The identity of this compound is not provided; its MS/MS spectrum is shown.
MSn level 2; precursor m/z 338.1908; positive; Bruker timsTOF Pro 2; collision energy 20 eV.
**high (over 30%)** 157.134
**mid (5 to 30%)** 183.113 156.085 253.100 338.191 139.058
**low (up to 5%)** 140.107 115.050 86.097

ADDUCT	[M+H]+
FORMULA	C17H27N3O2S
SMILES	CC(C)(CNC(=O)NCCC(=O)NC1CCCC1)c1cccs1
